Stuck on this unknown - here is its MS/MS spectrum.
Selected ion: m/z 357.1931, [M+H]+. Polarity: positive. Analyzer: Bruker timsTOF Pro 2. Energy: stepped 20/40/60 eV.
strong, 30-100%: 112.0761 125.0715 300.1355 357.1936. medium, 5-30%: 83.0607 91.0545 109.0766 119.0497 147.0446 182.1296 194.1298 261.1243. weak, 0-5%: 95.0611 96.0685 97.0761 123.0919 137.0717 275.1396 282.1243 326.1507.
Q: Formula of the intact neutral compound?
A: C19H24N4O3
Q: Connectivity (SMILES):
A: C1CN(C)C(c2cncn2C)C(CNC(=O)c2ccc3c(c2)COC3)O1
